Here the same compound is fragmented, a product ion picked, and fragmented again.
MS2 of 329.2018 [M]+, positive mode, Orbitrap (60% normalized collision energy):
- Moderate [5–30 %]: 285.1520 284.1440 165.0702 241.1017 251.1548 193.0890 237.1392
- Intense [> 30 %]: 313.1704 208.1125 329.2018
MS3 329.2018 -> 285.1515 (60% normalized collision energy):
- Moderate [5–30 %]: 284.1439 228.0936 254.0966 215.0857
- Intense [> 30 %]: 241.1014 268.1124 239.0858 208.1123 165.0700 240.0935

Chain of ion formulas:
C23H25N2+ -(C2H6N)-> C21H19N+
Based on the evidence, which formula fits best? C23H25N2+. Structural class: Diphenylmethanes. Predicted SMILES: C1=CC(=[N+](C)C)C=CC1=C(c1ccccc1)c1ccc(N(C)C)cc1. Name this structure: Malachite green cation.
